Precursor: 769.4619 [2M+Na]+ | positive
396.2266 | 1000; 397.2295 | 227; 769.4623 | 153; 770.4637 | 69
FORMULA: C21H31N3O3
RDBE: 8
INSTRUMENT: Bruker timsTOF Pro 2
COLLISION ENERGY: 20 eV
CCS: 271.2
